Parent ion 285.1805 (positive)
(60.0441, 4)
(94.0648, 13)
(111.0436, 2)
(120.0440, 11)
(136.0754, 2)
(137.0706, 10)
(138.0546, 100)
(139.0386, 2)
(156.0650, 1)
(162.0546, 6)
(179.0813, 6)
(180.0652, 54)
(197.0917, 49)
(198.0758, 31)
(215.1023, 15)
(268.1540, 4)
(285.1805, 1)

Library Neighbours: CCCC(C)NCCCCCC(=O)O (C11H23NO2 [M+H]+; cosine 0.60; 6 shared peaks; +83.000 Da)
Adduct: [M+H]+
Formula: C14H24N2O4
Fragments: 215.1023 C9H15N2O4+; 198.0758 C9H12NO4+; 197.0917 C9H13N2O3+; 180.0652 C9H10NO3+; 138.0546 C7H8NO2+
Class: Amino acids, peptides, and analogues
Smiles: C1(NC(C)=O)C(N)CC(C(=O)O)=CC1OC(CC)CC
Name: Oseltamivir acid
Instrument: Orbitrap ID-X
Collision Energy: NCE 20
